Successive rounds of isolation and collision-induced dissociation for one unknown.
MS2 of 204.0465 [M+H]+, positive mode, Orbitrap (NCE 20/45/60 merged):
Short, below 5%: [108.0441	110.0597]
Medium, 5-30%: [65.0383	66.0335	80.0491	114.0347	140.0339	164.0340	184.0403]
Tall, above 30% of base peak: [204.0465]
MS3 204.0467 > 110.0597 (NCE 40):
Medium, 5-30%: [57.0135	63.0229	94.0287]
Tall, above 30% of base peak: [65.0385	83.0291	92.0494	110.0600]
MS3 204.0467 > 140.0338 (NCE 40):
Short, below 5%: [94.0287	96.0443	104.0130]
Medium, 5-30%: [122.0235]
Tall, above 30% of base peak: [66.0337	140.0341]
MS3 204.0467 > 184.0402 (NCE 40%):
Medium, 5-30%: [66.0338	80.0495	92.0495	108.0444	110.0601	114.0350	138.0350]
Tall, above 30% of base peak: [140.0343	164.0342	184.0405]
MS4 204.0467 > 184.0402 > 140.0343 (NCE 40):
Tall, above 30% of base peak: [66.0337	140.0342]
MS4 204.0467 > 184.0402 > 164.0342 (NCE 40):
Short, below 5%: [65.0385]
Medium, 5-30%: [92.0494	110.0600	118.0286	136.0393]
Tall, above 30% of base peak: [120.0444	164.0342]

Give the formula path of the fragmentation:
C8H8F2NO3+ -(C2F2O2)-> C6H8NO+
C8H8F2NO3+ -(C2H2F2)-> C6H6NO3+
C8H8F2NO3+ -(FH)-> C8H7FNO3+ -(C2HF)-> C6H6NO3+
C8H8F2NO3+ -(FH)-> C8H7FNO3+ -(FH)-> C8H6NO3+
formula: C8H7F2NO3
smiles: c1cc(C(=O)O)cc(=O)n1CC(F)F
